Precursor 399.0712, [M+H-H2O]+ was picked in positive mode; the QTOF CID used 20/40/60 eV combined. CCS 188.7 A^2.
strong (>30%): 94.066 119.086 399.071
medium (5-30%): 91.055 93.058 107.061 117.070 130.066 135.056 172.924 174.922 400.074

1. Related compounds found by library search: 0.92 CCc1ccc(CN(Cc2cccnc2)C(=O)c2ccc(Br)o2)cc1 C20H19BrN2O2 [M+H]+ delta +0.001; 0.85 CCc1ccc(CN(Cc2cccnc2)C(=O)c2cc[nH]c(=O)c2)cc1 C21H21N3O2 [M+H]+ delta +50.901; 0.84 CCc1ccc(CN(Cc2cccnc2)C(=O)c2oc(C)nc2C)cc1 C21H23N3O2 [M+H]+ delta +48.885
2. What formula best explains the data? C20H21BrN2O3
3. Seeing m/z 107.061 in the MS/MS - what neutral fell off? C14H13BrO2
4. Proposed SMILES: O=C(Nc1cccc(C(=O)NC2CCC(O)CC2)c1)c1cccc(Br)c1
